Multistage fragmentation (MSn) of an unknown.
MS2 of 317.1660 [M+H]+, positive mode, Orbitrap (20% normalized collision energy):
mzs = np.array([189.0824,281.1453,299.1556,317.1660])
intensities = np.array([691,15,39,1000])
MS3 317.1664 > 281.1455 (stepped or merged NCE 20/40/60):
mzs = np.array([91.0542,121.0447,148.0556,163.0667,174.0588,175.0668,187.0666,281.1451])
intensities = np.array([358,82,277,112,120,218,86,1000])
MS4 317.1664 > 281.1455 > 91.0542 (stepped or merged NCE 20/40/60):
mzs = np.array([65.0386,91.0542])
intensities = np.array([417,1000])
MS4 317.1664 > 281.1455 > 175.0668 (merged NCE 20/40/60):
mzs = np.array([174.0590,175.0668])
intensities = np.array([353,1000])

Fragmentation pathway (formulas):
C18H22FN2O2+ -(H4O2)-> C18H18FN2+ -(C11H11FN2)-> C7H7+
C18H22FN2O2+ -(H4O2)-> C18H18FN2+ -(C8H10)-> C10H8FN2+
formula: C18H21FN2O2
smiles: OC1CCC(C(O)CC2c3c(F)cccc3-c3cncn32)CC1
